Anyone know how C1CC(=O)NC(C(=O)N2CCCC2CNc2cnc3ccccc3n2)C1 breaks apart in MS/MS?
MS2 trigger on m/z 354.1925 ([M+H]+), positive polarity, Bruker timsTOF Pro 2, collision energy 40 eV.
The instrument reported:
picco 212.119 int. 100 "C13H14N3+"
picco 158.072 int. 92 "C9H8N3+"
picco 98.060 int. 33 "C5H8NO+"
picco 354.193 int. 19 "C19H24N5O2+"
picco 229.146 int. 12 "C13H17N4+"
picco 184.087 int. 7 "C11H10N3+"
picco 243.113 int. 6
picco 239.130 int. 6 "C14H15N4+"
